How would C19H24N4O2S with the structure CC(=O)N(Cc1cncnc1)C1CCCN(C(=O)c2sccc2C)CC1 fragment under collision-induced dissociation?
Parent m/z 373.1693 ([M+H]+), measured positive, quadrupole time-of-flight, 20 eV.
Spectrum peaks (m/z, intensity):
m/z        intensidad asignación
125.006    100        C6H5OS+
127.003    6
220.079    5          C12H14NOS+
222.095    19         C12H16NOS+
231.161    17         C13H19N4+
275.150    32         C14H19N4O2+
331.159    19         C17H23N4OS+
373.170    92         C19H25N4O2S+
CCS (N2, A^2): 186.5
